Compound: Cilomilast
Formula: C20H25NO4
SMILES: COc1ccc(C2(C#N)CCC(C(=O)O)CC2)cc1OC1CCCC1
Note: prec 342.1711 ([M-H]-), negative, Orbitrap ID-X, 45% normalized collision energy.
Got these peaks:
214.0862|100
342.1700|58
203.1067|15
215.0940|13
283.1566|13
188.0833|10
274.1072|9
228.1018|8
230.1175|8
282.1490|5
187.0755|3
229.1099|2
300.1353|2
